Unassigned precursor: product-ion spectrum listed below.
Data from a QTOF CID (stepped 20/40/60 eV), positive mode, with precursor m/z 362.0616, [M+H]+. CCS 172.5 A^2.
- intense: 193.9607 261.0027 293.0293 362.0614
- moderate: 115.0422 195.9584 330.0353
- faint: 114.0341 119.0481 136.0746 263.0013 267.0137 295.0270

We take [M+H]+, so the intact neutral weighs 362.0616 - 1.0073 = 361.0543 Da.
The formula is C15H16BrN5O (+1.4 ppm, RDBE 10).
Annotated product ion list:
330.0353 C14H13BrN5+, loss of methanol (CH4O)
293.0293 C13H14BrN2O+, loss of C2H3N3
267.0137 C11H12BrN2O+, loss of C4H5N3
261.0027 C12H10BrN2+, loss of C3H7N3O
193.9607 C8H5BrN+, loss of C7H12N4O
115.0422 C8H5N+, loss of C7H12BrN4O
114.0341 C8H4N+, loss of C7H13BrN4O
Result: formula C15H16BrN5O, SMILES C(#N)c1ccc(CN2CC(OC)CC2c2ncn[nH]2)c(Br)c1
